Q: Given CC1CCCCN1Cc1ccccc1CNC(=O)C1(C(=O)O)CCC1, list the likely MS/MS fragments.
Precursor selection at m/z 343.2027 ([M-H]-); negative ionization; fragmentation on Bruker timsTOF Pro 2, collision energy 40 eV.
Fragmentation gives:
{98.0614, 100}, {116.0506, 32}, {172.0768, 8}, {200.1082, 31}, {299.2132, 2}
Collision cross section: 189.4
